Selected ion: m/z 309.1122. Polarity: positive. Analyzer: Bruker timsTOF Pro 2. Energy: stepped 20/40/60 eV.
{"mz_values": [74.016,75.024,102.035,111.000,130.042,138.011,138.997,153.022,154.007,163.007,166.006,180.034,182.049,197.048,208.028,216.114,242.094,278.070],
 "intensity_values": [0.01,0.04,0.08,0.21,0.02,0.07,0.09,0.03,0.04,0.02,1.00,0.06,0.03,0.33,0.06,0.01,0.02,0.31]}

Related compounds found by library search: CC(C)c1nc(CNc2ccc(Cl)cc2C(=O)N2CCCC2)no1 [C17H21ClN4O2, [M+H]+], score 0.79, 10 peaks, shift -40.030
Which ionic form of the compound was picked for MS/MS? [M+H]+
Which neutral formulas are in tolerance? C12H22ClN2O3P (-2.4 ppm), C14H17ClN4O2 (+3.0 ppm), C12H13F5N4 (-3.6 ppm), C12H21O7P (+7.9 ppm); 52 CHNOPSFCl formulas within 10 ppm
Chemical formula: C14H17ClN4O2
Any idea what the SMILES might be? O=C(NC)c1ccc(Cl)cc1NCc1noc(C(C)C)n1
